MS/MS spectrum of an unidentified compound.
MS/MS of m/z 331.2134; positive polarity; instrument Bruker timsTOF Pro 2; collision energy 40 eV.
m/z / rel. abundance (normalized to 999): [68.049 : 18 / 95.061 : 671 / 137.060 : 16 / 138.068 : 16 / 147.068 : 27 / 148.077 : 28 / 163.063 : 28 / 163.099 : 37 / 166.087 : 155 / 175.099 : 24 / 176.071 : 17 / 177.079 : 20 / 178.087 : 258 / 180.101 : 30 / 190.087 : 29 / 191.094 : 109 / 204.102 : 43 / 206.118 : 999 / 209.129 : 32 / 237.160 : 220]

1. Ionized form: [M+H]+
2. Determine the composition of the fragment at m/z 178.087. C10H12NO2+
3. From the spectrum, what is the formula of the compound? C18H26N4O2
4. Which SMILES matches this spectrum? COc1cc(OC)cc(N2CCC(N(C)Cc3c[nH]nc3C)C2)c1
